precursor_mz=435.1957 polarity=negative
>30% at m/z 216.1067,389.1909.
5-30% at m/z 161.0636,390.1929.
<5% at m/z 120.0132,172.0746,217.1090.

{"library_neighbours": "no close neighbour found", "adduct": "[M+HCOO]-", "candidate_formulas": "C21H30N2O3S (-0.6 ppm), C19H24F2N6O (-1.2 ppm), C12H26F4N8S (+9.7 ppm); 80 CHNOPSFCl formulas within 10 ppm", "formula": "C21H30N2O3S", "fragments": "389.1909 C21H29N2O3S-; 216.1067 C10H18NO2S-; 161.0636 C7H13O2S-", "name": "N-cyclopropyl-4-[(N-cyclopropylcyclohexylmethanesulfonamido)methyl]benzamide", "smiles": "O=C(NC1CC1)c1ccc(CN(C2CC2)S(=O)(=O)CC2CCCCC2)cc1", "instrument": "Bruker timsTOF Pro 2", "collision_energy": "20/40/60 eV combined", "ccs": "199.5"}
